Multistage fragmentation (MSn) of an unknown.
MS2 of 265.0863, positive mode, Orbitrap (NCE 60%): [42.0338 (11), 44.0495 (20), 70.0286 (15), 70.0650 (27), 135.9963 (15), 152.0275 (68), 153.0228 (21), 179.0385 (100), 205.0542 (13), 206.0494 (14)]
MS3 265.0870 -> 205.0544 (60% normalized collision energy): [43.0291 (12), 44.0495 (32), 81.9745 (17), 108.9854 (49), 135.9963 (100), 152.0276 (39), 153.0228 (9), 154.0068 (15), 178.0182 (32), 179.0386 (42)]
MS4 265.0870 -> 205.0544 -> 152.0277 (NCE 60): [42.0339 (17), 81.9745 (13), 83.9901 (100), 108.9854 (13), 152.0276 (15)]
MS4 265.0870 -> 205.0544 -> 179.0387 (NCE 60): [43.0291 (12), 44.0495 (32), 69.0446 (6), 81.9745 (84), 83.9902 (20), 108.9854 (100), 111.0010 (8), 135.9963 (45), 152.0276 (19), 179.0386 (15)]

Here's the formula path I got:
C10H13N6OS+ -(CH4N2O)-> C9H9N4S+ -(C3H3N)-> C6H6N3S+
C10H13N6OS+ -(CH4N2O)-> C9H9N4S+ -(C2H2)-> C7H7N4S+
Precursor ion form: [M+H]+. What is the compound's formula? C10H12N6OS. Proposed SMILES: NC(=O)N1CCN(c2ncnc3scnc23)CC1.
